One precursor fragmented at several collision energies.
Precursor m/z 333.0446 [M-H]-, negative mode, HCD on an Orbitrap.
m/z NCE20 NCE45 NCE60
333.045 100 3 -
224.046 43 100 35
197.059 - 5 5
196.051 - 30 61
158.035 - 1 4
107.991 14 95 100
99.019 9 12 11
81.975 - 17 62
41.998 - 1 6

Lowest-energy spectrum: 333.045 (C17H9N4O2S-) on top. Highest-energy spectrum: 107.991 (C5H2NS-) on top.
Q: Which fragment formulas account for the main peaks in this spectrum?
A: 224.046 C12H6N3O2-, 196.051 C11H6N3O-, 107.991 C5H2NS-
Q: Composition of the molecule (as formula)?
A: C17H10N4O2S
Q: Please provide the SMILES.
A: N#Cc1ccsc1C(=O)Nc1ccc2nc(-c3ccco3)[nH]c2c1
